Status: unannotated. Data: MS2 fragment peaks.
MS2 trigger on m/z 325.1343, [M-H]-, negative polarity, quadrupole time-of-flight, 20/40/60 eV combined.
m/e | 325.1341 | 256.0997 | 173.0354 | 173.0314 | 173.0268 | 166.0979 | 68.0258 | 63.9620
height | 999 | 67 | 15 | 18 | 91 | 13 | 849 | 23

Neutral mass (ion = [M-H]-): 325.1343 + 1.0073 = 326.1416 Da.
42 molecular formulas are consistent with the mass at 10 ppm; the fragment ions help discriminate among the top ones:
C12H16F2N8O +0.2 ppm, 98%
C14H22N4O3S +1.0 ppm, 100%
C14H27FO3S2 +9.2 ppm, 99%
Equal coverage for C14H22N4O3S and C14H27FO3S2 in the MS/MS; the formula we report is C14H22N4O3S (+1.0 ppm, RDBE 6).
Proposed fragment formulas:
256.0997 C12H18NO3S-, loss of C2H3N3
173.0268 C7H9O3S-, loss of C7H12N4
68.0258 C2H2N3-, loss of C12H19NO3S
Formula C14H22N4O3S - structure O=S(=O)(CC(=O)N1CCCC(n2cncn2)C1)C1CCCC1.
